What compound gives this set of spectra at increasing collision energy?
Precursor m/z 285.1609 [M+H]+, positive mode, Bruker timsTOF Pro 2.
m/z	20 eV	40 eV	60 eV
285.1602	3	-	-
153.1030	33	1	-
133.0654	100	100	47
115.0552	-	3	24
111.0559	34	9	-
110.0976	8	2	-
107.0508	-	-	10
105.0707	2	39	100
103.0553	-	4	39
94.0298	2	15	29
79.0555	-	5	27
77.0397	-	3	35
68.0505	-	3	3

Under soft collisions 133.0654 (C9H9O+) leads; under hard collisions 105.0707 (C8H9+) leads.
{"fragments": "153.1030 C8H13N2O+, 133.0654 C9H9O+, 115.0552 C9H7+, 111.0559 C5H7N2O+, 105.0707 C8H9+, 103.0553 C8H7+, 94.0298 C5H4NO+, 79.0555 C6H7+", "formula": "C17H20N2O2", "smiles": "CC(C)n1cccc1C(=O)NC1CCc2c(O)cccc21", "name": "N-(4-hydroxy-2,3-dihydro-1H-inden-1-yl)-1-(propan-2-yl)-1H-pyrrole-2-carboxamide"}
